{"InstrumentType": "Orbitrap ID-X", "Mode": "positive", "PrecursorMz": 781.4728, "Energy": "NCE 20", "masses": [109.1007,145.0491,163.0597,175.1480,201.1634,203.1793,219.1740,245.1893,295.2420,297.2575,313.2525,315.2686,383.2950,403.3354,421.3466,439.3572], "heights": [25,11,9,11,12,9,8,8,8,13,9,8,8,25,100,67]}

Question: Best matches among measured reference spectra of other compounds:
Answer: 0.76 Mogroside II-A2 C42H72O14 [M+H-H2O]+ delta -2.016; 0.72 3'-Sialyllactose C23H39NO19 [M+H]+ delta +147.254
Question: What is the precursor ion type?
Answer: [M+H-H2O]+
Question: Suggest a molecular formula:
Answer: C42H70O14
Question: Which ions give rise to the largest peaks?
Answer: 439.3572 C30H47O2+; 421.3466 C30H45O+; 403.3354 C30H43+
Question: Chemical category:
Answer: Steroidal glycosides
Question: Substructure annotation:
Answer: alcohol, glycoside, steroid-type tetracycle
Question: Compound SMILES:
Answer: CC(=CCCC(CO)C1CCC2(C)C3CCC4C(C)(C)C(OC5OC(CO)C(O)C(O)C5O)CC(O)C45CC35CCC12C)COC1OC(CO)C(O)C(O)C1O
Question: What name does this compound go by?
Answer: (24Z)-26-(Hexopyranosyloxy)-1,21-dihydroxy-9,19-cyclolanost-24-en-3-yl hexopyranoside
